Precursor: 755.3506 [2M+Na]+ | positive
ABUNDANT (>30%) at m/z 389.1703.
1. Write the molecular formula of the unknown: C19H22N6O2
2. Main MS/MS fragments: 389.1703 C19H22N6NaO2+
3. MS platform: Bruker timsTOF Pro 2
4. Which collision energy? 20 eV
5. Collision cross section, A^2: 261.3
